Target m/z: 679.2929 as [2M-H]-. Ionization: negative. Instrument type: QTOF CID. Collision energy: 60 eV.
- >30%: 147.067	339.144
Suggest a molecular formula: C16H19F3N4O
Peak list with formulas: 339.144 C16H18F3N4O-; 147.067 C7H7N4-
Give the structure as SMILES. O=C(CC1CCC(C(F)(F)F)CC1)NCc1nc2cccnc2[nH]1
